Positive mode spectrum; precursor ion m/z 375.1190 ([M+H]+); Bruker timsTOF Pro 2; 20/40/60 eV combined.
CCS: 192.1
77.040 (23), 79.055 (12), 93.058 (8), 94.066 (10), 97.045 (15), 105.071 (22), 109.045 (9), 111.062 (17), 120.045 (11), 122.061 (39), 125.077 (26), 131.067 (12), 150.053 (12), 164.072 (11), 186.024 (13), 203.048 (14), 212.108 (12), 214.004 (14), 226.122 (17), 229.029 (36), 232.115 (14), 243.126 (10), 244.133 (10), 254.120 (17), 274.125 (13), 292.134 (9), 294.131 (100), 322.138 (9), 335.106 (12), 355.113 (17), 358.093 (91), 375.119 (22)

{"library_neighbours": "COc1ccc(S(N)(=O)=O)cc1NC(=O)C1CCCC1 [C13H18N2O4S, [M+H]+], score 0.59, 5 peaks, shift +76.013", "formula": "C16H20F2N2O4S", "fragments": "358.093 C16H18F2NO4S+; 355.113 C16H20FN2O4S+; 294.131 C16H18F2NO2+; 226.122 C15H16NO+; 214.004 C7H6N2O4S+; 203.048 C7H11N2O3S+; 131.067 C7H9F2+; 97.045 C6H6F+", "neutral_losses": "H3N (ammonia) to 358.093, FH (hydrogen fluoride) to 355.113", "smiles": "COc1ccc(S(N)(=O)=O)cc1NC(=O)CC12CCCCC1C2(F)F"}
